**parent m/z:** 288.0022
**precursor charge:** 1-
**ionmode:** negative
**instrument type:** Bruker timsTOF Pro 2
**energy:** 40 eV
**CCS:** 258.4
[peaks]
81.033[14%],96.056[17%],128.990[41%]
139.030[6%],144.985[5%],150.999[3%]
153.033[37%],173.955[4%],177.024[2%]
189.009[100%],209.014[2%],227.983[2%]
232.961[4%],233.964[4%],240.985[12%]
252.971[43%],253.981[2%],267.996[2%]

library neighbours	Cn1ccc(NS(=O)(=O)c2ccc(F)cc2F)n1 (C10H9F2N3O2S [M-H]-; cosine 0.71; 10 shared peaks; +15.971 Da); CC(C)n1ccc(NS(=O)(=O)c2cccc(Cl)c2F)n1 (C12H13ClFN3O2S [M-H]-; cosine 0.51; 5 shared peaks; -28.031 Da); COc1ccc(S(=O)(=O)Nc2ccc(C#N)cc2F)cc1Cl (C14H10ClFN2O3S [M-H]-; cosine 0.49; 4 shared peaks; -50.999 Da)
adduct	[M-H]-
formula	C10H9ClFN3O2S
fragments	252.971 C9H4ClN3O2S-; 240.985 C9H6ClN2O2S-; 96.056 C4H6N3-
smiles	Cn1ccc(NS(=O)(=O)c2cccc(Cl)c2F)n1
